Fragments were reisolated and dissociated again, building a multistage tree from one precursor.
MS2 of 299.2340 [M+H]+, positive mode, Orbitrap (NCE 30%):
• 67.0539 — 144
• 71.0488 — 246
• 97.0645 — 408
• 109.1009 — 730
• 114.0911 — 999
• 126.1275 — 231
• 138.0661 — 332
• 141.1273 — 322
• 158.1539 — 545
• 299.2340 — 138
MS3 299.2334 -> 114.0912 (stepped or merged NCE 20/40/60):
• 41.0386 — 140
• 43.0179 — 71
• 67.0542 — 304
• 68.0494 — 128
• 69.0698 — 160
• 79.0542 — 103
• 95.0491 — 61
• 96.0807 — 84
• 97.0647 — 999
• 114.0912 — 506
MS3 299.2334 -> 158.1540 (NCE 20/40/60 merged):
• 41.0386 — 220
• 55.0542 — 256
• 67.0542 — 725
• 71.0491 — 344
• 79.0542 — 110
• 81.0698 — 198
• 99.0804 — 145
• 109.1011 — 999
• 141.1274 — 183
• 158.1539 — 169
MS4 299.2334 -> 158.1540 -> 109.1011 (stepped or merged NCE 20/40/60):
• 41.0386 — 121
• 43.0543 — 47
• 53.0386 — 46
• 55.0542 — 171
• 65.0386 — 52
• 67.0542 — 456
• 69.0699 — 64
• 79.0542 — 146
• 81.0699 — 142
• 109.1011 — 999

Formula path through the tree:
C16H31N2O3+ -(C10H19NO2)-> C6H12NO+
C16H31N2O3+ -(C7H11NO2)-> C9H20NO+ -(CH7NO)-> C8H13+
1. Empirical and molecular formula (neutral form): C16H30N2O3
2. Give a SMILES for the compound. CCC1(CC)C(NC(=O)C(N)C2CCOCC2)CC1OC
